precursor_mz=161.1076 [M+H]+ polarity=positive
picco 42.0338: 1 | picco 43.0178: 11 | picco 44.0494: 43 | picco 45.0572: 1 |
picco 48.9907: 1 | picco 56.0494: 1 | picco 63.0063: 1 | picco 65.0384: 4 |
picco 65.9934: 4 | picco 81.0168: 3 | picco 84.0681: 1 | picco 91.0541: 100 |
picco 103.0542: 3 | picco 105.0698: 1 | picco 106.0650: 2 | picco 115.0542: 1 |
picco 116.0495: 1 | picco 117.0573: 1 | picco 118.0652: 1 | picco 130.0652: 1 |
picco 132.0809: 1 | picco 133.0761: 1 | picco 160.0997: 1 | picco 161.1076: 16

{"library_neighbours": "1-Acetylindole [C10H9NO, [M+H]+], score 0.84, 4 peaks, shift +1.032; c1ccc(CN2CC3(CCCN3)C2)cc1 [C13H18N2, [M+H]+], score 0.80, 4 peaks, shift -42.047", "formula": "C10H12N2", "fragments": "103.0542 C8H7+, 91.0541 C7H7+, 44.0494 C2H6N+", "class": "Benzene and substituted derivatives", "name": "2-(phenylmethyl)-4,5-dihydro-1H-imidazol-3-ium", "smiles": "c1ccccc1CC1=NCCN1", "instrument": "Orbitrap ID-X", "collision_energy": "NCE 60"}
